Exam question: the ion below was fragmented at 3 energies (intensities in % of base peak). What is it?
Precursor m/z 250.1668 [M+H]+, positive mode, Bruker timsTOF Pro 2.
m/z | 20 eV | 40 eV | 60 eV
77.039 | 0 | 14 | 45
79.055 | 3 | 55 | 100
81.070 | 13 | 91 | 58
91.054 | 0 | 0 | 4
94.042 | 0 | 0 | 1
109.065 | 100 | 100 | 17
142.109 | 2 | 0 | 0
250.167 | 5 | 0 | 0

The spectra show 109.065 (C7H9O+) as the strongest signal at low energy, with 79.055 (C6H7+) taking its place at high energy.
1. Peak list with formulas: 109.065 C7H9O+, 81.070 C6H9+, 79.055 C6H7+, 77.039 C6H5+
2. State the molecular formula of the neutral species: C12H19N5O
3. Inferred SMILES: CCCC(NC(=O)C1C2CCCC21)c1nnn[nH]1
4. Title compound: N-[1-(1H-1,2,3,4-tetrazol-5-yl)butyl]bicyclo[3.1.0]hexane-6-carboxamide
